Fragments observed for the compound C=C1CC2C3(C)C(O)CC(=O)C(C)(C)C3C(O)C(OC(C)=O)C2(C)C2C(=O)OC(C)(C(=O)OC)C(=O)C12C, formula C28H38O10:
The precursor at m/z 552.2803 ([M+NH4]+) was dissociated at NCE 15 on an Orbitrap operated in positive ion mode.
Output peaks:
| idx | m/e | abundance |
| ---: | ---: | ---: |
| 1 | 457.2223 | 100 |
| 2 | 475.2329 | 90 |
| 3 | 355.1909 | 16 |
| 4 | 439.2120 | 15 |
| 5 | 373.2016 | 13 |
| 6 | 343.1540 | 11 |
| 7 | 309.1706 | 11 |
| 8 | 317.2113 | 8 |
